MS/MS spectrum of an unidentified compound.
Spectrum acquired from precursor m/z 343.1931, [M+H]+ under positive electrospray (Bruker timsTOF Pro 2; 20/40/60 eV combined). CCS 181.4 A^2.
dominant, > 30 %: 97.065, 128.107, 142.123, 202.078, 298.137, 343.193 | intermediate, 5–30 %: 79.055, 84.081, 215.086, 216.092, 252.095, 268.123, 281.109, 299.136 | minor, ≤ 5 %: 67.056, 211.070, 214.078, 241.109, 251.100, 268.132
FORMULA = C19H23FN4O
SMILES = Cc1cc(F)cc2c(NCC3(N(C)C)CCOCC3)c(C#N)cnc12
